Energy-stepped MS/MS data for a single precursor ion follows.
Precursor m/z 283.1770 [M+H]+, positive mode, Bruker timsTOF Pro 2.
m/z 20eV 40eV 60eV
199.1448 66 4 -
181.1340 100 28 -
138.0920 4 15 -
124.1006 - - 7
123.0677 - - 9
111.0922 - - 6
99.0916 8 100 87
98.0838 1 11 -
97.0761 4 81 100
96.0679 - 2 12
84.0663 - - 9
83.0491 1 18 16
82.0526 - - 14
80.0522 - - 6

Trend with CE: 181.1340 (C10H17N2O+) dominant early, 97.0761 (C5H9N2+) dominant late.
{"fragments": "199.1448 C10H19N2O2+; 181.1340 C10H17N2O+; 138.0920 C8H12NO+; 99.0916 C5H11N2+; 98.0838 C5H10N2+; 97.0761 C5H9N2+; 96.0679 C5H8N2+; 83.0491 C5H7O+", "formula": "C13H22N4O3", "smiles": "Cc1noc(C2CN(C(=O)CC(C)(C)O)CCN2C)n1", "name": "3-hydroxy-3-methyl-1-[4-methyl-3-(3-methyl-1,2,4-oxadiazol-5-yl)piperazin-1-yl]butan-1-one"}
